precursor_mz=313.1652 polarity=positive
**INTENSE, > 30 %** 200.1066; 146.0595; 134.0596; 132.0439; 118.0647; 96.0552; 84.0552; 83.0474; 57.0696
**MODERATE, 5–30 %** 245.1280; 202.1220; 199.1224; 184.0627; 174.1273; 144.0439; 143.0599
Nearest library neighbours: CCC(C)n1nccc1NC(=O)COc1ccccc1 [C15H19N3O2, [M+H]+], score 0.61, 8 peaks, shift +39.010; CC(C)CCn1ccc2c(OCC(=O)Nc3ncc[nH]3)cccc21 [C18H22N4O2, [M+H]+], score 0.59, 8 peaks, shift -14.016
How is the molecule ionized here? [M+H]+
Which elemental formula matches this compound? C17H20N4O2
Give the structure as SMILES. CC(C)Cn1ccc2c(OCC(=O)Nc3ccn[nH]3)cccc21
Instrument: Orbitrap ID-X
Which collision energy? NCE 60%
